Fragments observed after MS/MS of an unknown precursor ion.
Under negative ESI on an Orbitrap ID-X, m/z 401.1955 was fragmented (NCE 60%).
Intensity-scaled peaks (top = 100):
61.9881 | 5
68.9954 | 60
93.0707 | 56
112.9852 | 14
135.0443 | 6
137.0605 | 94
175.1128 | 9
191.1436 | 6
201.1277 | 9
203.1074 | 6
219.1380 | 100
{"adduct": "[M-H]-", "formula": "C23H30O6", "smiles": "CC=CC=CC=CC(=O)OC1C=C(C=O)C(O)(C(=O)O)C2(C)CCCC(C)(C)C12", "name": "Ustusoic acid B", "reported_from": "Aspergillus ustus"}
